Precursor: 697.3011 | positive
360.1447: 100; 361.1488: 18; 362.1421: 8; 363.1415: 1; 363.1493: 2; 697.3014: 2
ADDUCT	[2M+Na]+
FORMULA	C17H24ClN3O2
INSTRUMENT	Bruker timsTOF Pro 2
COLLISION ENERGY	20 eV
CCS	253.4
